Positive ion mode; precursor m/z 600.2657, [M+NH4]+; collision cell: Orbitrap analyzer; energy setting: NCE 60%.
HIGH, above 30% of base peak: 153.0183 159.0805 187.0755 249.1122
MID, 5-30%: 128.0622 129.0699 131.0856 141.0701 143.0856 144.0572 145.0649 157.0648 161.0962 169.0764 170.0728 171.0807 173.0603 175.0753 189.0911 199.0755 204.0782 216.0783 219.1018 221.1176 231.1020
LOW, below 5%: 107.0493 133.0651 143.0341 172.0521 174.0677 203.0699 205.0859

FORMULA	C28H38O13
NAME	(-)-Lyoniresinol 9'-O-glucoside
SMILES	COc1cc(C2c3c(cc(OC)c(O)c3OC)CC(CO)C2COC2OC(CO)C(O)C(O)C2O)cc(OC)c1O
REPORTED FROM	Acanthus ilicifolius, Cordiera sessilis, Chaenomeles sinensis, among others
